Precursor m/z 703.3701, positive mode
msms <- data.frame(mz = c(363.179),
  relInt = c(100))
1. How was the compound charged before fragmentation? [2M+Na]+
2. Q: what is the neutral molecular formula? C19H24N4O2
3. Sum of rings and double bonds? 10
4. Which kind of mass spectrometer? Bruker timsTOF Pro 2
5. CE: 40 eV
6. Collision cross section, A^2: 273.8
